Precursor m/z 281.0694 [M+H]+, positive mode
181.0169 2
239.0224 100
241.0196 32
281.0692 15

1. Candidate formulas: C7H16F3N2O2PS (-0.3 ppm), C13H13ClN2O3 (+2.3 ppm), C8H14Cl2N6O (+5.4 ppm), C7H14F2O9 (+5.5 ppm); 44 CHNOPSFCl formulas within 10 ppm
2. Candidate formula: C13H13ClN2O3
3. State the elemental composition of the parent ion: C13H14ClN2O3+
4. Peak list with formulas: 239.0224 C10H8ClN2O3+
5. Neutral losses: C3H6 (propene) to 239.0224
6. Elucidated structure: CC(C)OC(=O)Cn1cnc2ccc(Cl)cc2c1=O
7. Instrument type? Bruker timsTOF Pro 2
8. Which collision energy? 20 eV
9. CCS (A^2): 165.3
